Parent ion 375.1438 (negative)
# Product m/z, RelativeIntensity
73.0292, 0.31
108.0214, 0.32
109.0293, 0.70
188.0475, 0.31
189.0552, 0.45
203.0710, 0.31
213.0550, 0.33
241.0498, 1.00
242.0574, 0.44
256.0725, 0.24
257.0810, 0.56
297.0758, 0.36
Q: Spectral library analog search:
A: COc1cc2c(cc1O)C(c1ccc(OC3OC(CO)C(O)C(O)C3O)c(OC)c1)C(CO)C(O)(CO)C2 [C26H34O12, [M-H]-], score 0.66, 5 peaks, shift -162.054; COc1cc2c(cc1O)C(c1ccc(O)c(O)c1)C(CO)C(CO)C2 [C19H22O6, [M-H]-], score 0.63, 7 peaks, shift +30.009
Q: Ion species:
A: [M-H]-
Q: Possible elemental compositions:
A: C20H24O7 (-3.0 ppm), C16H29ClN4S2 (-3.0 ppm), C24H24O2S (+3.7 ppm); 53 CHNOPSFCl formulas within 5 ppm
Q: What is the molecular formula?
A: C20H24O7
Q: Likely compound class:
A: 9,9p-dihydroxyaryltetralin lignans
Q: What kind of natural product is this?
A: Shikimates and Phenylpropanoids > Lignans > Arylnaphthalene and aryltetralin lignans
Q: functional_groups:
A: phenol, alcohol, methoxy, benzene ring
Q: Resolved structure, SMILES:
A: COc1cc(C2c3cc(O)c(OC)cc3CC(O)(CO)C2CO)ccc1O
Q: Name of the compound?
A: Cycloolivil
Q: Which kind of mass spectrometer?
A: Orbitrap ID-X
Q: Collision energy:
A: 60% (normalized)
